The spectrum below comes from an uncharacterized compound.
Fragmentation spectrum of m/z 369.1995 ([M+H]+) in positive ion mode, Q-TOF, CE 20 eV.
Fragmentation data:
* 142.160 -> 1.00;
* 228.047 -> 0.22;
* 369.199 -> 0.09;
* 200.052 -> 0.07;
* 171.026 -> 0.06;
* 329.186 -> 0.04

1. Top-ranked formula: C19H26F2N2O3
2. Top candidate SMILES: CC(C)(C)C1CCN(C(=O)CNC(=O)c2ccccc2OC(F)F)CC1
